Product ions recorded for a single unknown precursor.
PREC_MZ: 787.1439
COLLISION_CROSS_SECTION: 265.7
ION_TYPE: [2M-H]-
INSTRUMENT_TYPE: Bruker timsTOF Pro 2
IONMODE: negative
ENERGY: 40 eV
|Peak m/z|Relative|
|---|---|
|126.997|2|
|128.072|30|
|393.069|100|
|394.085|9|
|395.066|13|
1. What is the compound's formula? C18H19ClN2O4S
2. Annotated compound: 1-(2-{2-[(4-chlorophenoxy)methyl]-1,3-thiazol-4-yl}acetyl)-3-methylpyrrolidine-3-carboxylic acid
3. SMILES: CC1(C(=O)O)CCN(C(=O)Cc2csc(COc3ccc(Cl)cc3)n2)C1
